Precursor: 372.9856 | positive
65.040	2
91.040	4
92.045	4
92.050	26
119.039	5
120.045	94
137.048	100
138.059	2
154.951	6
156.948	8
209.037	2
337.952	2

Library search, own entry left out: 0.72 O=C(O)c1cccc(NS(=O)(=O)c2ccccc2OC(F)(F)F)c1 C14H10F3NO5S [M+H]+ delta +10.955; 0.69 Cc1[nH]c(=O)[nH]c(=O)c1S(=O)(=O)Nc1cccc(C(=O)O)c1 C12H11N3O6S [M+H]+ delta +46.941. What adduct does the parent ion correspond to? [M+NH4]+. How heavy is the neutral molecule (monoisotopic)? 354.9514. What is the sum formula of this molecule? C13H10BrNO4S. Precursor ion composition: C13H14BrN2O4S+. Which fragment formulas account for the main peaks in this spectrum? 154.951 C6H4Br+, 137.048 C7H7NO2+, 120.045 C7H6NO+, 92.050 C6H6N+. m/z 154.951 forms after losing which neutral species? C7H10N2O4S. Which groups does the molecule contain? carboxylic acid; aniline nitrogen; sulfonamide; benzene ring; aryl bromide. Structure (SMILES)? O=C(O)c1cccc(NS(=O)(=O)c2ccc(Br)cc2)c1. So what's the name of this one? 3-(4-bromobenzenesulfonamido)benzoic acid. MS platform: Bruker timsTOF Pro 2. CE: 20/40/60 eV combined. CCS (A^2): 178.2.
